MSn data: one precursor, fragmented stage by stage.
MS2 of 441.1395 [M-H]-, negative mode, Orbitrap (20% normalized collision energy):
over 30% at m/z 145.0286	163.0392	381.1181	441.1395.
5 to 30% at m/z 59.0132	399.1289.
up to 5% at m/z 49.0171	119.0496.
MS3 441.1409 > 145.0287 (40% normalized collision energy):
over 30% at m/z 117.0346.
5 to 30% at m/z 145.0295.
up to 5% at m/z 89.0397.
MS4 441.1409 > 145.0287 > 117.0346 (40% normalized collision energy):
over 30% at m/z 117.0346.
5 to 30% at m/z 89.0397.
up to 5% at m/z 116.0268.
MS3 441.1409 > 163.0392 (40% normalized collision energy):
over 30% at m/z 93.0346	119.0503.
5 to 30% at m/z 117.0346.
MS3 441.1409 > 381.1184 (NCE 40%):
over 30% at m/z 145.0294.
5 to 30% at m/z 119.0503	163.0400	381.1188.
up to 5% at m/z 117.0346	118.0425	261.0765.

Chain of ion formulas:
C20H25O11- -(C11H20O9)-> C9H5O2- -(CO)-> C8H5O-
C20H25O11- -(C11H18O8)-> C9H7O3-
C20H25O11- -(C2H4O2)-> C18H21O9-
Molecular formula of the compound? C20H26O11
Proposed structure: CC(=O)OCC(COC1OC(CO)C(O)C(O)C1O)OC(=O)C=Cc1ccc(O)cc1
Q: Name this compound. Regaloside I
Which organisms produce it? Lilium auratum
